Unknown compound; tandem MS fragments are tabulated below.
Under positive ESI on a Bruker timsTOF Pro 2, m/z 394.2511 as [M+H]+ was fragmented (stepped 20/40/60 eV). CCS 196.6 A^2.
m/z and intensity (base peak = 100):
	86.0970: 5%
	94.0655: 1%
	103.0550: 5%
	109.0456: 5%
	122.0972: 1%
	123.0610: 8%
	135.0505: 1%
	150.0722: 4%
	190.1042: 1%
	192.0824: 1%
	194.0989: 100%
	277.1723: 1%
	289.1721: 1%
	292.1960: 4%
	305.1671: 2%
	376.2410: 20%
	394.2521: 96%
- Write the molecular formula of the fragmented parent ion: C21H33FN3O3+
- Label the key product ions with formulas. 376.2410 C21H31FN3O2+; 292.1960 C17H25FN2O+; 194.0989 C11H13FNO+; 150.0722 C9H9FN+; 109.0456 C7H6F+; 86.0970 C5H12N+
- Which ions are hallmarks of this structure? 109.0456 = fluorobenzyl
- Which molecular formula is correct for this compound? C21H32FN3O3
- What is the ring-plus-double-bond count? 7
- Report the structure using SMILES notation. CC(C)N1CCC(O)(CNC(=O)C(c2ccccc2F)N2CCOCC2)CC1
